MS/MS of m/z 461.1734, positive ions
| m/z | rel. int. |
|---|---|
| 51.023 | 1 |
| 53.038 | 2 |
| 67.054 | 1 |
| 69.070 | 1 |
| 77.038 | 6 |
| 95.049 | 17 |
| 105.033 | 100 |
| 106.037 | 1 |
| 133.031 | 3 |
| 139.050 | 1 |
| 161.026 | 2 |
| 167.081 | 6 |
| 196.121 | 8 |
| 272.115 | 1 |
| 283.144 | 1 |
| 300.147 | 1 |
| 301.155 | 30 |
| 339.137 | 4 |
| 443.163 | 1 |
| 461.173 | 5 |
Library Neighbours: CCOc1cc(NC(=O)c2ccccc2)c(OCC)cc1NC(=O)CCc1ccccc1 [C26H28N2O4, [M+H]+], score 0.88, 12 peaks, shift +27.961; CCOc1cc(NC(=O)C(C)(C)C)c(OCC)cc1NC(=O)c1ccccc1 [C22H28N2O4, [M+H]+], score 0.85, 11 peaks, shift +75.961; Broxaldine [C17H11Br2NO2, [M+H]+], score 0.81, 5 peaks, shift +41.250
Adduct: [M+H]+
Neutral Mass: 460.1668
Formula: C23H28N2O6S
Diagnostic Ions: 105.033 = benzoyl, 77.038 = phenyl
Smiles: CCOc1cc(NC(=O)c2ccccc2)c(OCC)cc1NC(=O)CC1CCS(=O)(=O)C1
Instrument: Orbitrap ID-X
Collision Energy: merged NCE 20/30/60
